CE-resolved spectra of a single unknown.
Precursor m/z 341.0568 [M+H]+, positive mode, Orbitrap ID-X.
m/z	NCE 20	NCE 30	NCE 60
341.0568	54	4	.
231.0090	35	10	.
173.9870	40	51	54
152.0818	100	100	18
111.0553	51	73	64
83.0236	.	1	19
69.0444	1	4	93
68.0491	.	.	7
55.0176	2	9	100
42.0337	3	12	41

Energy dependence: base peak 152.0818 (C7H10N3O+) at low CE -> 55.0176 (C3H3O+) at high CE.
FRAGMENTS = 231.0090 C9H9Cl2N2O+; 173.9870 C7H6Cl2N+; 152.0818 C7H10N3O+; 111.0553 C5H7N2O+; 83.0236 C3H3N2O+; 69.0444 C3H5N2+; 55.0176 C3H3O+; 42.0337 C2H4N+
FORMULA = C14H14Cl2N4O2
SMILES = Cc1noc(C2CN(CC(=O)Nc3ccc(Cl)c(Cl)c3)C2)n1
